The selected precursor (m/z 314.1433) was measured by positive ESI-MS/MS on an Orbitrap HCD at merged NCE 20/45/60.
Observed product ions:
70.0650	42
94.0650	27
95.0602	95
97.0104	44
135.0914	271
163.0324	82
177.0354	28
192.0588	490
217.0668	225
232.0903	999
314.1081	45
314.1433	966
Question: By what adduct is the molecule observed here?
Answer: [M+H]+
Question: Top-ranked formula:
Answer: C16H19N5S
Question: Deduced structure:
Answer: CCc1cc2c(N3CC(Cn4cc(C)cn4)C3)ncnc2s1
